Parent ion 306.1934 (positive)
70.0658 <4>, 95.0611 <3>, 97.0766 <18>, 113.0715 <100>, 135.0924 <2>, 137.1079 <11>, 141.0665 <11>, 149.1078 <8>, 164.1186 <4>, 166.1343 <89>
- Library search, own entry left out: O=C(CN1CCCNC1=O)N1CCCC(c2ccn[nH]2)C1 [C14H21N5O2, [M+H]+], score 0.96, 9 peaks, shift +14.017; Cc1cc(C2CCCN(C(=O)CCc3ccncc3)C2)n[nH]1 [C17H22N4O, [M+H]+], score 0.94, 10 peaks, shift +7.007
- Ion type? [M+H]+
- Formulas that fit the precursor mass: C13H28N3O3P (-2.3 ppm), C15H23N5O2 (+3.1 ppm), C15H31NOS2 (+4.6 ppm), C10H21F2N9 (-8.8 ppm), C12H24F5N3 (-9.6 ppm); 11 CHNOPSFCl formulas within 10 ppm
- Neutral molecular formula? C15H23N5O2
- Write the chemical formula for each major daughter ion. 166.1343 C9H16N3+; 113.0715 C5H9N2O+; 97.0766 C5H9N2+
- Identify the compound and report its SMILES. C1CC(c2cc(C)n[nH]2)CN(C(=O)CN2CCCNC2=O)C1
- MS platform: Bruker timsTOF Pro 2
- Collision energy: 40 eV
- CCS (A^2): 168.0
